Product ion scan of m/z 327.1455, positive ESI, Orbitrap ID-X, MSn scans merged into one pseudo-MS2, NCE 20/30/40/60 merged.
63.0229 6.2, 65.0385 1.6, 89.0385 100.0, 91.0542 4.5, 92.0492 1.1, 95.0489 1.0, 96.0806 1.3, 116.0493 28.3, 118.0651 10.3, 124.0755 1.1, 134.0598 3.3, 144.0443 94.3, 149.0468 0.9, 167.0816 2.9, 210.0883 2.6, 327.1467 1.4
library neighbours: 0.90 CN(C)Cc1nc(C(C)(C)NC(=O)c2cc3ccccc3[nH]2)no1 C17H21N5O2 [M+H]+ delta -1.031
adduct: [M+H]+
candidate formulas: C17H18N4O3 (+1.0 ppm), C17H26O2S2 (+2.5 ppm), C9H22N6O5S (+3.0 ppm); 21 CHNOPSFCl formulas within 5 ppm
formula: C17H18N4O3
smiles: O=C1NC(=O)C2(CCCCC2NC(=O)c2cc3ccccc3[nH]2)N1
